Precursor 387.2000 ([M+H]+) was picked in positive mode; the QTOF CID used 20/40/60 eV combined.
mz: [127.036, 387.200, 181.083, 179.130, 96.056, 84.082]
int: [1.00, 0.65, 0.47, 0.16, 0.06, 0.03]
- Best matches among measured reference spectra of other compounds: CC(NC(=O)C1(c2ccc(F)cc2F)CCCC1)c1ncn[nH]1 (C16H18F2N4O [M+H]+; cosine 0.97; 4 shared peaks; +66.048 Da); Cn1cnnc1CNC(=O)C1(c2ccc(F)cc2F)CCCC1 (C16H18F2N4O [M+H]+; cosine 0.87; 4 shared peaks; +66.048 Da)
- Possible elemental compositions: C21H24F2N4O (+2.3 ppm), C17H32F2O5S (-2.9 ppm), C13H28F2N6O3S (+4.0 ppm), C19H32ClN2O2P (+9.7 ppm); 80 CHNOPSFCl formulas within 10 ppm
- Elemental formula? C21H24F2N4O
- Any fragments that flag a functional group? 84.082 = tetrahydropyridinium (piperidine type)
- Compound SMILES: O=C(N1CCC(Nc2cccnn2)CC1)C1(c2ccc(F)cc2F)CCCC1
- Known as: N-{1-[1-(2,4-difluorophenyl)cyclopentanecarbonyl]piperidin-4-yl}pyridazin-3-amine
